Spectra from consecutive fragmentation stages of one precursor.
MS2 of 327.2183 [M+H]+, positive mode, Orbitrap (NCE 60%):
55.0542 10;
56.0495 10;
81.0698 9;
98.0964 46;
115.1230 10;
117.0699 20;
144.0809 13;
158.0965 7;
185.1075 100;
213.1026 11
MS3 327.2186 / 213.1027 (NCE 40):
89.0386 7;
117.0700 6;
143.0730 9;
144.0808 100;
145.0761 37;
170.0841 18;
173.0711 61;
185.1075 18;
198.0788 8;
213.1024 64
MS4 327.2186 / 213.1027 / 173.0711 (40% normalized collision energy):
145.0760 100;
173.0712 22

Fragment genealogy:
C19H27N4O+, minus C6H14N2 gives C13H13N2O+, minus C3H4 gives C10H9N2O+
Formula: C19H26N4O
Smiles: CC1CC(CN)CN1C(=O)Cc1ccc(-n2nc(C)cc2C)cc1
